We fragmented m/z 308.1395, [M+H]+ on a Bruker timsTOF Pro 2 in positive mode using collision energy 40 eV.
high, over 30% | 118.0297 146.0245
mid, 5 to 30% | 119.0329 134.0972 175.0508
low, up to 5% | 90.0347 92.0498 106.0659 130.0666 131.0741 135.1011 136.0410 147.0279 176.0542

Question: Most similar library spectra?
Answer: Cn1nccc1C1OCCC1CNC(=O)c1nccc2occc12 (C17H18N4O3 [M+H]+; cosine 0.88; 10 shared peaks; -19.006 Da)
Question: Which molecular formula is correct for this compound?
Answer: C18H17N3O2
Question: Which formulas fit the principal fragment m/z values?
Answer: 175.0508 C9H7N2O2+; 146.0245 C8H4NO2+; 134.0972 C9H12N+; 118.0297 C7H4NO+
Question: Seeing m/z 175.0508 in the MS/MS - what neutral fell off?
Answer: C9H11N
Question: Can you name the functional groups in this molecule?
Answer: amide; pyridine; furan
Question: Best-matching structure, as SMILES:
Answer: CC1(C)CN(C(=O)c2nccc3occc23)C1c1cccnc1
